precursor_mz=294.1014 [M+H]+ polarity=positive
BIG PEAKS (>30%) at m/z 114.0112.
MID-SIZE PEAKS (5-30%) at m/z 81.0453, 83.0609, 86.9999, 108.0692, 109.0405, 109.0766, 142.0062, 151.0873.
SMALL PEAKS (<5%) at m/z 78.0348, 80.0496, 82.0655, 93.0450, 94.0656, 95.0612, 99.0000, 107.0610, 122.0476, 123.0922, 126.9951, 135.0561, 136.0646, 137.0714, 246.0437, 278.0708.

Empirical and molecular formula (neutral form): C14H16ClN3O2
Peak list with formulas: 114.0112 C5H5ClN+; 109.0405 C5H5N2O+; 83.0609 C4H7N2+
Structural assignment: c1(Cl)ccc(NC(=O)c2cc(C(C)C)nn2C)c(O)c1
MS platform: Bruker timsTOF Pro 2
Energy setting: 60 eV
Collision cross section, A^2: 174.2
